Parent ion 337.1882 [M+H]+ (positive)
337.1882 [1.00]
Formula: C17H20N8
Instrument: Orbitrap ID-X
Collision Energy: NCE 20
